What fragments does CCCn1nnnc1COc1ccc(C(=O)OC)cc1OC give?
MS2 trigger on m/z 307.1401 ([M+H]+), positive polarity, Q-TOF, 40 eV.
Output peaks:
* 77.0392/7
* 85.0513/52
* 91.0547/7
* 107.0495/8
* 108.0569/8
* 122.0366/13
* 123.0443/9
* 124.0520/12
* 135.0446/24
* 136.0513/12
* 137.0597/9
* 139.0758/7
* 149.0237/35
* 151.0393/100
* 163.0389/13
* 167.0709/34
* 180.0420/67
* 182.0579/19
* 190.0501/9
* 195.0655/24
Collision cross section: 173.6
